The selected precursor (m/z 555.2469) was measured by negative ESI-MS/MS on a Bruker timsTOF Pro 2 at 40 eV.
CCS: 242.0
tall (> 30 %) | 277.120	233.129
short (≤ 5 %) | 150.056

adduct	[2M-H]-
formula	C14H18N2O4
precursor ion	C28H35N4O8-
fragments	277.120 C14H17N2O4-, 233.129 C13H17N2O2-
name	rac-4-[({[(2R,3R)-2-methyloxolan-3-yl]carbamoyl}amino)methyl]benzoic acid
smiles	CC1OCCC1NC(=O)NCc1ccc(C(=O)O)cc1
